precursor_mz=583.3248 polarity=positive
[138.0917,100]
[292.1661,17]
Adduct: [2M+H]+
Formula: C15H21N3O3
Fragments: 292.1661 C15H22N3O3+; 138.0917 C8H12NO+
Rdbe: 7
Groups: amide; lactam
Smiles: CC(C)c1cc(C(=O)NC23CCCCC2NC(=O)C3)on1
Instrument: Bruker timsTOF Pro 2
Collision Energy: 40 eV
Ccs: 236.6
